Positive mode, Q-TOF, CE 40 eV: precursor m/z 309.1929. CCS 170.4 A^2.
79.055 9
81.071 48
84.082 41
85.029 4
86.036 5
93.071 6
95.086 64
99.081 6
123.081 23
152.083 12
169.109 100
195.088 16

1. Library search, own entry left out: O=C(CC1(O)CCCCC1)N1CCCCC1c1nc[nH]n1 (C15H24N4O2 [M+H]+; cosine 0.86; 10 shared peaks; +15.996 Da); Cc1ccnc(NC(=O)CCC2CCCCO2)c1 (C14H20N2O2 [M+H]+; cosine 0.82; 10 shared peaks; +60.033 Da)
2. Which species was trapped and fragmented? [M+H]+
3. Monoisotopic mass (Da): 308.1848
4. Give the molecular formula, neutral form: C15H24N4O3
5. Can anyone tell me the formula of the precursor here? C15H25N4O3+
6. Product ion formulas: 169.109 C7H13N4O+, 95.086 C7H11+, 81.071 C6H9+
7. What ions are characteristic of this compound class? 84.082 = tetrahydropyridinium (piperidine type)
8. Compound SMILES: CC1CCC(CCC(=O)N2CCC(n3cn[nH]c3=O)CC2)O1
